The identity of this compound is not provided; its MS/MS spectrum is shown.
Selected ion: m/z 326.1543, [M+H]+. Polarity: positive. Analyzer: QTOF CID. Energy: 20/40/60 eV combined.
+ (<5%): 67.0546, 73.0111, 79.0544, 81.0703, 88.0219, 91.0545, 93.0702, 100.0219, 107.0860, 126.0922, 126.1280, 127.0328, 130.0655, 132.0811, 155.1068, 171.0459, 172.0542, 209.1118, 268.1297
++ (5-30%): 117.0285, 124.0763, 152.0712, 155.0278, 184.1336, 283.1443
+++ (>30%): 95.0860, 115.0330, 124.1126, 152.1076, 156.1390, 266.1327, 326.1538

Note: [M+H]+ assumed; M = 326.1543 - 1.0073 = 325.1470 Da.
Searched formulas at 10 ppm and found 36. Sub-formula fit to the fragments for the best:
C11H22F2N5O2P -2.8 ppm, 92%
C15H23N3O3S +3.1 ppm, 96%
C10H24ClN7OS +5.7 ppm, 92%
C9H24N7O2PS +6.3 ppm, 96%
C10H21F2N7OS -8.0 ppm, 96%
Fragment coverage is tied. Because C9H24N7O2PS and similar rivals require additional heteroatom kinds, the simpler C15H23N3O3S is chosen (+3.1 ppm; RDBE 6).
How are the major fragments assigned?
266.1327 C13H20N3OS+, loss of C2H4O2
184.1336 C10H18NO2+, loss of C5H6N2OS
156.1390 C9H18NO+, loss of C6H6N2O2S
152.1076 C9H14NO+, loss of C6H10N2O2S
152.0712 C8H10NO2+, loss of C7H14N2OS
124.1126 C8H14N+, loss of C7H10N2O3S
124.0763 C7H10NO+, loss of C8H14N2O2S
115.0330 C4H7N2S+, loss of C11H17NO3
95.0860 C7H11+, loss of C8H13N3O3S
Each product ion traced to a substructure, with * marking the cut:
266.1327 *C1(NCC(=O)Nc2nc(C)cs2)CCC(C)CC1
184.1336 *CNC1(C(=O)OC)CCC(C)CC1
124.1126 *CNC1(*)CCC(C)CC1
115.0330 *Nc1nc(C)cs1
We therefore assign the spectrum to COC(=O)C1(NCC(=O)Nc2nc(C)cs2)CCC(C)CC1, a compound of formula C15H23N3O3S.
The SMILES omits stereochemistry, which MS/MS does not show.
